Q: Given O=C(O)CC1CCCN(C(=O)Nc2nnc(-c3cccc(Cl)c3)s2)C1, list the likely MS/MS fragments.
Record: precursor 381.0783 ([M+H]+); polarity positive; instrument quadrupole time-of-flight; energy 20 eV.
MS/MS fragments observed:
STRONG: 126.092 [C7H12NO+], 144.103 [C7H14NO2+], 381.079 [C16H18ClN4O3S+]
MEDIUM: 212.005 [C8H7ClN3S+], 237.985 [C9H5ClN3OS+]
WEAK: 170.082 [C8H12NO3+]
Collision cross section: 187.7
